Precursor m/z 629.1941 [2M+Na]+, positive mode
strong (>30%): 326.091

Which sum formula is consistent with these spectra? C15H14FN3O3
Major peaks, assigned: 326.091 C15H14FN3NaO3+
Instrument: Bruker timsTOF Pro 2
Which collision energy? 20 eV
Collision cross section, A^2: 241.7
